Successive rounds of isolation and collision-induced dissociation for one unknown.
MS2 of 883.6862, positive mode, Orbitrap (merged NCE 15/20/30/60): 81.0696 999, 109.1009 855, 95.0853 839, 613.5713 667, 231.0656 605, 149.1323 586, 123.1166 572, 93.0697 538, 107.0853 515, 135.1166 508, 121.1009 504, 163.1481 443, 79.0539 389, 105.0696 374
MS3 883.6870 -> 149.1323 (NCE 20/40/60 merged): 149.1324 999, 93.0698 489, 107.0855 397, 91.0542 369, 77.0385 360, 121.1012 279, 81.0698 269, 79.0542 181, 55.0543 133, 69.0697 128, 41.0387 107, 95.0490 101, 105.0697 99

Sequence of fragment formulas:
C51H95O11+ -(C40H78O11)-> C11H17+
Adduct	[M+H]+
Formula	C51H94O11
Smiles	CC(C)=CCCC(C)(O)CCCC(C)(O)CCCC(C)(O)CCCC(C)(O)CCCC(C)(O)CCCC(C)=CCCC(C)=CCCC(C)=CCOC1OC(CO)C(O)C(O)C1O
